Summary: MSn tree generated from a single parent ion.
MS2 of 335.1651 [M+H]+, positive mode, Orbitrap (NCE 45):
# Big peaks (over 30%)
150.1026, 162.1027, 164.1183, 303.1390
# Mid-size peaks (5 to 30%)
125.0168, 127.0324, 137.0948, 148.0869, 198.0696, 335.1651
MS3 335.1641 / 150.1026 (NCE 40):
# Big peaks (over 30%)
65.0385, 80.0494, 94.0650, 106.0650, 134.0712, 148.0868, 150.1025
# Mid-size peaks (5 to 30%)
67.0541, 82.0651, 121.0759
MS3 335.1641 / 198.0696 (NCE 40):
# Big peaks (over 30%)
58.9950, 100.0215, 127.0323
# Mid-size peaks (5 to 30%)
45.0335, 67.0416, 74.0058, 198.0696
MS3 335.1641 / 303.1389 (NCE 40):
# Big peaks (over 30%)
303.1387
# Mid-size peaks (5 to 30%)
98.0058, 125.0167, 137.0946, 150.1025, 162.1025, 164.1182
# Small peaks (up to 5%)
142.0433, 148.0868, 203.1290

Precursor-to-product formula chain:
C15H23N6OS+, minus C7H11N3OS gives C8H12N3+
C15H23N6OS+, minus C7H11N3 gives C8H12N3OS+
C15H23N6OS+, minus CH4O gives C14H19N6S+
Formula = C15H22N6OS
Smiles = CCc1c(C)ncnc1N1CCN(c2nc(COC)ns2)CC1
